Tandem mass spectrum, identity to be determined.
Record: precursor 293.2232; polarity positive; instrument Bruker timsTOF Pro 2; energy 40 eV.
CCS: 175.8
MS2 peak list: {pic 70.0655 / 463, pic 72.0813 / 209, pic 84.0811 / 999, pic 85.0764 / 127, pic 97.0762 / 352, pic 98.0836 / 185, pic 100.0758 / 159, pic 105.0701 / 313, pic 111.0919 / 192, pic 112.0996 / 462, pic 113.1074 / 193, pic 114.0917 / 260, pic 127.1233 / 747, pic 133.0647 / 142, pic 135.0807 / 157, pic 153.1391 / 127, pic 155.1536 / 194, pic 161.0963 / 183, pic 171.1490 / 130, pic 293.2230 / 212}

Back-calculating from [M+H]+, 293.2232 - 1.0073 yields a neutral mass of 292.2159 Da.
10 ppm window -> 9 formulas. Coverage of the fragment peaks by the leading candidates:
C10H28N8S +0.5 ppm, 78%
C17H28N2O2 +2.9 ppm, 100%
C10H25FN8O +8.2 ppm, 89%
C12H26F2N6 -9.5 ppm, 78%
Note: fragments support C17H28N2O2 best. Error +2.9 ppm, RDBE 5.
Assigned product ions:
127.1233 C7H15N2+, loss of C10H14O2
114.0917 C6H12NO+, loss of C11H17NO
112.0996 C6H12N2+, loss of C11H17O2
105.0701 C8H9+, loss of C9H20N2O2
97.0762 C5H9N2+, loss of C12H20O2
84.0811 C5H10N+, loss of C12H19NO2
70.0655 C4H8N+, loss of C13H21NO2
Formula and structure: C17H28N2O2; CCc1ccc(OCC(O)CN2CCN(CC)CC2)cc1
